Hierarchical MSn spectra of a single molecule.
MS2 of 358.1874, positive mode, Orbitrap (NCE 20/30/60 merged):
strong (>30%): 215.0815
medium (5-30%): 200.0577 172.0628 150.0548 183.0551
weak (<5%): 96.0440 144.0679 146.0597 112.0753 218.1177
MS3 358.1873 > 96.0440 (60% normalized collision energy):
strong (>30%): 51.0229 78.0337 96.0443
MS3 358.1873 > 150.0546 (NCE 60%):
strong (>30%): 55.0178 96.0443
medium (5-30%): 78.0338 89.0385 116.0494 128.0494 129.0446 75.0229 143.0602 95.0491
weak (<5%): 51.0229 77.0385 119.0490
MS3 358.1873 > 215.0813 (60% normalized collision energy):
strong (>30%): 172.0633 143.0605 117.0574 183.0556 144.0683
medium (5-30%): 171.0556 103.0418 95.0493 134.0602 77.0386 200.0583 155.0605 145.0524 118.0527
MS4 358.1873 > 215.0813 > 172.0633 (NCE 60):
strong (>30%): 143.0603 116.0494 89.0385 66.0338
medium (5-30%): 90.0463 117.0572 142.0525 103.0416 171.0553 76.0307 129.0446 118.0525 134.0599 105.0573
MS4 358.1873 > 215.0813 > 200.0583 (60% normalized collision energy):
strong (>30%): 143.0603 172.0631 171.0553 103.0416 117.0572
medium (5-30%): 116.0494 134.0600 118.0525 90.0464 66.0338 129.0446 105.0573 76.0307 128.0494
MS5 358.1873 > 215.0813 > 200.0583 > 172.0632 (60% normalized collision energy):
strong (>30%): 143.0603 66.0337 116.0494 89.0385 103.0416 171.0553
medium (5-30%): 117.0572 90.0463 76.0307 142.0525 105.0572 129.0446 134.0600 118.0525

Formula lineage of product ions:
C18H24N5O3+ -(C13H18N4O2)-> C5H6NO+
C18H24N5O3+ -(C6H13N3O)-> C12H11N2O2+ -(C2H3O)-> C10H8N2O+
C18H24N5O3+ -(C6H13N3O)-> C12H11N2O2+ -(CH3)-> C11H8N2O2+ -(CO)-> C10H8N2O+
Question: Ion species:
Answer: [M+H]+
Question: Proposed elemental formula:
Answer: C18H23N5O3
Question: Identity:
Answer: 2-{4-[1-(2-methoxyphenyl)-5-methyl-1H-pyrazole-4-carbonyl]piperazin-1-yl}acetamide
Question: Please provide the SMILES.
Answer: COc1ccccc1-n1ncc(C(=O)N2CCN(CC(N)=O)CC2)c1C
